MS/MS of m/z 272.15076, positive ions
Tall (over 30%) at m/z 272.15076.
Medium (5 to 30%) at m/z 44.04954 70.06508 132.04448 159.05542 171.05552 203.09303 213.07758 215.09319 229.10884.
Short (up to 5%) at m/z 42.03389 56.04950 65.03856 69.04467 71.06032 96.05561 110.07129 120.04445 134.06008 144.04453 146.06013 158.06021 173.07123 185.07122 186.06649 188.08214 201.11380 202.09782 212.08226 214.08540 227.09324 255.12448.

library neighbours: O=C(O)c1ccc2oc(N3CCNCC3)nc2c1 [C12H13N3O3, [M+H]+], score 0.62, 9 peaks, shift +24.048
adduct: [M+H]+
candidate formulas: C6H19ClFN9 (-0.4 ppm), C14H17N5O (+0.6 ppm), C10H22FNO6 (+1.4 ppm), C14H25NS2 (+2.4 ppm), C11H18FN5O2 (-3.6 ppm)
formula: C14H17N5O
class: Pyridazines and derivatives
groups: phenol, secondary amine, benzene ring, piperazine
name: SMARCA-BD ligand 1 for Protac
smiles: c1ccc(-c2cc(N3CCNCC3)c(N)nn2)c(O)c1
instrument: Orbitrap ID-X
collision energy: stepped or merged NCE 20/60
